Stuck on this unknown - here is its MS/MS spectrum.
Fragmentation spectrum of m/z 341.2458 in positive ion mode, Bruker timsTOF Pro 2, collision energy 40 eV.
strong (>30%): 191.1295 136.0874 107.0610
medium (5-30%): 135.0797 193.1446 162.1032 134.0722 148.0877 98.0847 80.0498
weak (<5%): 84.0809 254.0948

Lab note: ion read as [M+H]+, so M = 341.2458 - 1.0073 = 340.2385 Da.
There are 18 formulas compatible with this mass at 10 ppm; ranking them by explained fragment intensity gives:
C19H28N6 +2.9 ppm, 99%
C18H32N2O4 +6.8 ppm, 99%
C16H32N6S -7.0 ppm, 99%
Candidate C19H28N6 preferred (+2.9 ppm, RDBE 9); candidates such as C18H32N2O4 achieve the same coverage only with more heteroatom kinds.
My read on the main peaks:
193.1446 C10H17N4+, loss of C9H12N2
191.1295 C10H15N4+, loss of C9H14N2
162.1032 C9H12N3+, loss of C10H17N3
148.0877 C8H10N3+, loss of C11H19N3
136.0874 C7H10N3+, loss of C12H19N3
135.0797 C7H9N3+, loss of C12H20N3
134.0722 C7H8N3+, loss of C12H21N3
107.0610 C6H7N2+, loss of C13H22N4
98.0847 C5H10N2+, loss of C14H19N4
Compound: CC(C)C(NCc1cnc(N2CCN(C)CC2)nc1)c1ccncc1; Formula: C19H28N6
